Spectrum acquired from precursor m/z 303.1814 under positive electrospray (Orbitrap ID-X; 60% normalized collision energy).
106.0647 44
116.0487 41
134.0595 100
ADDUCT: [M+H]+
NEUTRAL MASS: 302.1743
FORMULA: C16H22N4O2
FRAGMENTS: 134.0595 C8H8NO+; 106.0647 C7H8N+
RDBE: 8
SMILES: CNc1ccccc1C(=O)N1CCC(N2CCNC2=O)CC1
